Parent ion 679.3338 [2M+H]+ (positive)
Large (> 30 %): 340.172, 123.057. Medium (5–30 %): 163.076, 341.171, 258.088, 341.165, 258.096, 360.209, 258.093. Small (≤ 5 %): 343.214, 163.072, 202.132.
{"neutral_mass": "339.1617", "formula": "C16H25N3O3S", "fragments": "202.132 C12H16N3+", "smiles": "Cc1cc(C(=O)N(C2CCCCC2)C2CCS(=O)(=O)C2)n(C)n1", "name": "N-cyclohexyl-N-(1,1-dioxo-1lambda6-thiolan-3-yl)-1,3-dimethyl-1H-pyrazole-5-carboxamide", "instrument": "Bruker timsTOF Pro 2", "collision_energy": "stepped 20/40/60 eV", "ccs": "259.6"}
